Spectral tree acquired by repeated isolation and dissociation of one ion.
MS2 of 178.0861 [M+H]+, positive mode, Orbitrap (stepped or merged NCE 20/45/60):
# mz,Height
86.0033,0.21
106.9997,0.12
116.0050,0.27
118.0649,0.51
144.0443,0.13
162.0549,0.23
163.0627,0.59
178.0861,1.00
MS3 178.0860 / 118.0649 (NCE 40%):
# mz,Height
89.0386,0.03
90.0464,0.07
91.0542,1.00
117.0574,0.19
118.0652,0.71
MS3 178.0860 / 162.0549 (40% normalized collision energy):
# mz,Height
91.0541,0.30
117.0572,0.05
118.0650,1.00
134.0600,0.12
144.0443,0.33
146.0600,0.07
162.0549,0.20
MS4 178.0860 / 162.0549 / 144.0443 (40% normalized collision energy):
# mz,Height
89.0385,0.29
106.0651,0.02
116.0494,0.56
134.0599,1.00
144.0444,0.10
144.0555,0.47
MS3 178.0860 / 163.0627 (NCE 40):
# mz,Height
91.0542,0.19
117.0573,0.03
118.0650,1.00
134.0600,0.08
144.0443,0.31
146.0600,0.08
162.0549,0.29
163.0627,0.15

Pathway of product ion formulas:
C10H12NO2+, minus C2H4O2 gives C8H8N+
C10H12NO2+, minus CH4 gives C9H8NO2+, minus H2O gives C9H6NO+
C10H12NO2+, minus CH3 gives C9H9NO2+
formula	C10H11NO2
smiles	CN1CCc2cc(C(=O)O)ccc21
